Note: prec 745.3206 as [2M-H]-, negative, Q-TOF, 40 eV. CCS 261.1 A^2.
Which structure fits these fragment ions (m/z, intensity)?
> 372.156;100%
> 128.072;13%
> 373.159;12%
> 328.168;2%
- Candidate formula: C19H23N3O5
- Report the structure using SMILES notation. COc1ccc(-c2noc(CCCC(=O)N3CCCC(C(=O)O)C3)n2)cc1
